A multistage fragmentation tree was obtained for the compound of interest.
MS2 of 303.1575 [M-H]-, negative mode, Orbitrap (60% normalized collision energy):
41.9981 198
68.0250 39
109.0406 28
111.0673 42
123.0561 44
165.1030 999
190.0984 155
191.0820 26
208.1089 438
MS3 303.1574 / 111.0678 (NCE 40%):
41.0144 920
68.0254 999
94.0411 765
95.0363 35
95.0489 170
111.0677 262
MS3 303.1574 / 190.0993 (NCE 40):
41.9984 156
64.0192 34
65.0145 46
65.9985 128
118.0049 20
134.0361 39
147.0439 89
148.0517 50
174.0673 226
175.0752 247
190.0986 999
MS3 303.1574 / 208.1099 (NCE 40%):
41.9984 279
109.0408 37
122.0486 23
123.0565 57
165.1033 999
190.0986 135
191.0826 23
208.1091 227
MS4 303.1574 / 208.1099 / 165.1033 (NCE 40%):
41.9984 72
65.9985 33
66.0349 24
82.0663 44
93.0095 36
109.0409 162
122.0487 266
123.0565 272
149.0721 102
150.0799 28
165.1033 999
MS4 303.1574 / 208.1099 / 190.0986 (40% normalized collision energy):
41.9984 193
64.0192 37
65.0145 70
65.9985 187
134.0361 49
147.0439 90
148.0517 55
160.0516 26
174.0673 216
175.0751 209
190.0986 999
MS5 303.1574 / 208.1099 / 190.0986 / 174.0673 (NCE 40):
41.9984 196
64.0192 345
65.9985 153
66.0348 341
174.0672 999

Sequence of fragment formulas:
C14H19N6O2-, minus C10H12N2O2 gives C4H7N4-
C14H19N6O2-, minus C4H7N3O gives C10H12N3O-
C14H19N6O2-, minus C4H5N3 gives C10H14N3O2-, minus CHNO gives C9H13N2O-
C14H19N6O2-, minus C4H5N3 gives C10H14N3O2-, minus H2O gives C10H12N3O-, minus CH4 gives C9H8N3O-
Formula	C14H20N6O2
Smiles	Cc1nc(C(C)(C)C)[nH]c(=O)c1C(=O)NC(C)c1ncn[nH]1
